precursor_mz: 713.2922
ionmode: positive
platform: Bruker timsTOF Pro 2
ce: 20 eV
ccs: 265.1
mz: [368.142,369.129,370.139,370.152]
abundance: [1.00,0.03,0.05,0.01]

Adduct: [2M+Na]+
Formula: C18H23N3O2S
